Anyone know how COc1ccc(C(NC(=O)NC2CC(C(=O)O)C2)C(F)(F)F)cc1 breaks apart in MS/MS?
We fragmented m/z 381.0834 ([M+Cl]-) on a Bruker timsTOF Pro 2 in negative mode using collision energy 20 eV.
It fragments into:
strong (>30%): 114.0548 325.0998 345.1079
CCS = 187.4
